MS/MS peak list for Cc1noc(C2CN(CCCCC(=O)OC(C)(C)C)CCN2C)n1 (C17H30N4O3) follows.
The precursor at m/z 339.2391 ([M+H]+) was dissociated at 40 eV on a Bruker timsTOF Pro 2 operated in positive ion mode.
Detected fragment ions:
70.066:13[C4H8N+] 97.077:3[C5H9N2+] 98.085:64[C5H10N2+] 101.060:9[C5H9O2+] 156.103:27[C8H14NO2+] 181.134:2[C10H17N2O+] 184.121:12[C9H16N2O2+] 198.137:5[C10H18N2O2+] 199.145:100[C10H19N2O2+]
